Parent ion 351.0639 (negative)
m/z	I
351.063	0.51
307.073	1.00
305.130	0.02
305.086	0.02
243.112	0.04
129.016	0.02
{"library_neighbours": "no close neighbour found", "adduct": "[M-H]-", "neutral_mass": "352.0705", "candidate_formulas": "C13H14Cl2N8 (-1.9 ppm), C13H15F3N2O4S (+2.0 ppm), C11H12N8O4S (+2.7 ppm), C9H17F4N4O2PS (-9.7 ppm); 136 CHNOPSFCl formulas within 10 ppm", "formula": "C13H15F3N2O4S", "groups": "carboxylic acid, tertiary amine, sulfonamide, benzene ring, piperazine, trifluoromethyl", "smiles": "O=C(O)CN1CCN(S(=O)(=O)c2cccc(C(F)(F)F)c2)CC1", "instrument": "Bruker timsTOF Pro 2", "collision_energy": "20 eV", "ccs": "179.6"}
